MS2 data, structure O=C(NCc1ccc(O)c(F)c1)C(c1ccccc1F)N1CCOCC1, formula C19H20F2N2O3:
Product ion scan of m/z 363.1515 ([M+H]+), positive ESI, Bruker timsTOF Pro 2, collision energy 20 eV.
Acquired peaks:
mzs = [124.0564, 125.0406, 194.0980, 219.0622, 239.1196, 248.0889, 363.1524]
intensities = [2, 3, 100, 3, 7, 4, 99]
CCS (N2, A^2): 184.4
